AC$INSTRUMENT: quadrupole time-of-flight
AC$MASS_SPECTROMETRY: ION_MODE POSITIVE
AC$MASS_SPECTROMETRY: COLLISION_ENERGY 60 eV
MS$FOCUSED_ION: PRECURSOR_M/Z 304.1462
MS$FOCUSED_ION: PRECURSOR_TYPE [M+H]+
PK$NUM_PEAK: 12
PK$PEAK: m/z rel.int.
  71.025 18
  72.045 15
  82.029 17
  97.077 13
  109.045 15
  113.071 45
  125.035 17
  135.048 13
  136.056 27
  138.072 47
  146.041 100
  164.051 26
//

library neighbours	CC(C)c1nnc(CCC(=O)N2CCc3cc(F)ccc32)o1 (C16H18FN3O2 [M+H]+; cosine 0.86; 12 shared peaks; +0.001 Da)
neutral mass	303.1383
formula	C16H18FN3O2
diagnostic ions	109.045 = fluorobenzyl
smiles	CC(C)c1nnc(CCC(=O)N2CCc3ccc(F)cc32)o1
